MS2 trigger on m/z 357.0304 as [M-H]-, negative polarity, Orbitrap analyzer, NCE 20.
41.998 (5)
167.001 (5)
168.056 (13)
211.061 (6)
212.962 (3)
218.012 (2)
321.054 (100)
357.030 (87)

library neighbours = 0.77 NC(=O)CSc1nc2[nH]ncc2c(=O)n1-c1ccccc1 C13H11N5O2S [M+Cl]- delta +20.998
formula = C17H12Cl2N4O
fragments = 321.054 C17H10ClN4O-, 211.061 C11H7N4O-, 168.056 C10H6N3-, 41.998 CNO-
diagnostic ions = 41.998 = cyanate
smiles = O=C(NN=Cc1cn[nH]c1-c1ccccc1)c1ccc(Cl)cc1Cl
